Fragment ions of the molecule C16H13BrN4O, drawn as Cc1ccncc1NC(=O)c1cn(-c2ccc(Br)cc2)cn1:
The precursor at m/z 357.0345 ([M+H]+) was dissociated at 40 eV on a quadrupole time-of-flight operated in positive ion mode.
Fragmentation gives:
{"msms": [[117.058, 10], [135.056, 30, "C7H7N2O+"], [144.069, 21, "C9H8N2+"], [222.987, 98, "C9H8BrN2+"], [248.966, 100, "C10H6BrN2O+"], [266.977, 5], [339.024, 8, "C16H12BrN4+"], [357.035, 6, "C16H14BrN4O+"]]}
CCS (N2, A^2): 181.2
